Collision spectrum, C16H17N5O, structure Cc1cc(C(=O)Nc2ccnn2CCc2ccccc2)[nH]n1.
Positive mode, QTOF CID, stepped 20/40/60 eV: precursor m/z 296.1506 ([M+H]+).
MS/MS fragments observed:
# mz,INTENSITY
77.039,0.218
79.055,0.179
103.055,0.167
105.070,1.000
109.040,0.333
174.078,0.121
188.119,0.140
192.089,0.142
296.151,0.608
